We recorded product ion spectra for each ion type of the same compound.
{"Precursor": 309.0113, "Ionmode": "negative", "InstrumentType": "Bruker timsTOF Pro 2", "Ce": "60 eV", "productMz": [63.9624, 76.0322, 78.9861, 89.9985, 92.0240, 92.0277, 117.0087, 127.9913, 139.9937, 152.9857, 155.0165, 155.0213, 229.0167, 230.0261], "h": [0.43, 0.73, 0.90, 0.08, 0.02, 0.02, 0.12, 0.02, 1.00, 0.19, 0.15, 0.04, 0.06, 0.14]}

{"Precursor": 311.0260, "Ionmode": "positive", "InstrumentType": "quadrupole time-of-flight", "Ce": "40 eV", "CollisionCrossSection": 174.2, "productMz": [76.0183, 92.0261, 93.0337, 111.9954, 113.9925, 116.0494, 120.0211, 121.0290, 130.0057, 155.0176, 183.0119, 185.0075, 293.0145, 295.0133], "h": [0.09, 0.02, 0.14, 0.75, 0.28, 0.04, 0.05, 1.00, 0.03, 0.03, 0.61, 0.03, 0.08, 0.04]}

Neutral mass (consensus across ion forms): 310.0186 from 309.0113 as [M-H]-, 310.0187 from 311.0260 as [M+H]+
1. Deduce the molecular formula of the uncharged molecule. C13H11ClN2O3S
2. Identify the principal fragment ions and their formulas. from the [M+H]+ precursor, 293.0145 C13H10ClN2O2S+, 183.0119 C8H7O3S+, 155.0176 C7H7O2S+, 111.9954 C5H3ClN+, 76.0183 C5H2N+
3. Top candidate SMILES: c1(Cl)ccc(NC(=O)c2ccc(S(C)(=O)=O)cc2)nc1
